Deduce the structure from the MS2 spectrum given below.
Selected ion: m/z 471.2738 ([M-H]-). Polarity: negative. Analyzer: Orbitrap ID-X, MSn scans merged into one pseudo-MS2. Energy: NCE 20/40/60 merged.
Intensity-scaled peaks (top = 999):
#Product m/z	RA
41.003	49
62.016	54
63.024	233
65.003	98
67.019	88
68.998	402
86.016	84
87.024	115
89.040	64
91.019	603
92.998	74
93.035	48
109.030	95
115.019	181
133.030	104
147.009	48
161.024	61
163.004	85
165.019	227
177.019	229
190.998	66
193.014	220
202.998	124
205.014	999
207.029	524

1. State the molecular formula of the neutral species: C28H40O6
2. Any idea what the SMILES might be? CC(C)CC(c1c(O)c(C=O)c(O)c(C=O)c1O)C1(C)CCC2C1C1C(CCC2(C)O)C1(C)C
